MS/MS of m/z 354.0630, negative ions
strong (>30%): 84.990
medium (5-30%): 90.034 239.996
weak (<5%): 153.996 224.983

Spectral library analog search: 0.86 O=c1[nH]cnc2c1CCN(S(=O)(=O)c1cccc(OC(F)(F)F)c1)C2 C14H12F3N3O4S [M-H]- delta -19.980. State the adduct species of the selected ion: [M-H]-. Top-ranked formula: C13H16F3NO5S. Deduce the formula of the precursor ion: C13H15F3NO5S-. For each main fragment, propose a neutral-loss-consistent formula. 239.996 C7H5F3NO3S-, 84.990 CF3O-. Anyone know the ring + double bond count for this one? 5. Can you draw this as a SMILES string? CC1OCCC1(O)CNS(=O)(=O)c1cccc(OC(F)(F)F)c1. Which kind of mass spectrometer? Bruker timsTOF Pro 2. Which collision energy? 60 eV. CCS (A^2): 173.6.
